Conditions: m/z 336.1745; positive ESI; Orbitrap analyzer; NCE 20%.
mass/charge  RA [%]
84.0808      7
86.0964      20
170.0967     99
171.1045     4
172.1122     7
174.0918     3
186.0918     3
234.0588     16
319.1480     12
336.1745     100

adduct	[M+H]+
formula	C17H25N3O2S
class	Naphthalenes / Naphthalene sulfonic acids and derivatives
smiles	CN(C)c1cccc2c(S(=O)(=O)NCCCCCN)cccc12
name	Dansylcadaverine
